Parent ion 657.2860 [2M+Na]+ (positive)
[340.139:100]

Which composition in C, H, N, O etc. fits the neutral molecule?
C15H19N5O3
Major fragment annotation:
340.139 C15H19N5NaO3+
Which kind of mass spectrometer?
Bruker timsTOF Pro 2
Which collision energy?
40 eV
CCS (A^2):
258.1
